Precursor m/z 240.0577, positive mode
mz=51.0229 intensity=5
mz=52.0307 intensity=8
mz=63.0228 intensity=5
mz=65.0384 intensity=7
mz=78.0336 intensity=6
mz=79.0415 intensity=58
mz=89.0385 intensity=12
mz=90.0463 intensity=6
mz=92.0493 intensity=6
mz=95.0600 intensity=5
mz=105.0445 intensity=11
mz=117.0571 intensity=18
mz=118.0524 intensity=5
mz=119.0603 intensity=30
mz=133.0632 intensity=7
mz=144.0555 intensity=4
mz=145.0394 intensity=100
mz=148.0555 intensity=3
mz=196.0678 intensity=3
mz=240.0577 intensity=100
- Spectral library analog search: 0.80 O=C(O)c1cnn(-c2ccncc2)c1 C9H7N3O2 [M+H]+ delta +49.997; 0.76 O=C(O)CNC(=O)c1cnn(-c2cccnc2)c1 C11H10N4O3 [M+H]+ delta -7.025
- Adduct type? [M+H]+
- Elemental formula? C10H7F2N3O2
- Label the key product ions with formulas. 144.0555 C8H6N3+; 79.0415 C5H5N+; 78.0336 C5H4N+; 63.0228 C5H3+
- Resolved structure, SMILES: O=C(O)c1cnn(-c2ccncc2)c1C(F)F
- Instrument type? Orbitrap ID-X, MSn scans merged into one pseudo-MS2
- Energy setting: NCE 20/40/45/60 merged
